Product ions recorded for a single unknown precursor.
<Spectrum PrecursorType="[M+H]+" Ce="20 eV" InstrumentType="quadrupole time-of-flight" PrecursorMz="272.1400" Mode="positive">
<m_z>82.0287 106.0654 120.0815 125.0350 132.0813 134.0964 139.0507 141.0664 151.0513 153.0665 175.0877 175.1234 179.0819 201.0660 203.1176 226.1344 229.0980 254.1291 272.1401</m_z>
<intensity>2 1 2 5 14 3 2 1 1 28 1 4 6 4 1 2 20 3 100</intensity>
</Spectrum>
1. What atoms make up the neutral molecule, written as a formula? C15H17N3O2
2. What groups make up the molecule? amide, aniline nitrogen, benzene ring
3. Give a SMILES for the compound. O=C(c1ccon1)N1CCCN(c2ccccc2)CC1
4. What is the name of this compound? 1-(1,2-oxazole-3-carbonyl)-4-phenyl-1,4-diazepane
